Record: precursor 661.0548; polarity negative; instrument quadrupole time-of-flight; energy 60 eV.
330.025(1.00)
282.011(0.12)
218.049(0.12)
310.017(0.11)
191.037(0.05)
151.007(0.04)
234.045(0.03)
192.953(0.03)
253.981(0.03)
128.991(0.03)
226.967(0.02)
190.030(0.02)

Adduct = [2M-H]-
Formula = C11H11ClFN5O2S
Fragments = 192.953 C6H3ClFO2S-
Smiles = n1n[nH]nc1C1CCN(S(=O)(=O)c2ccc(Cl)cc2F)C1
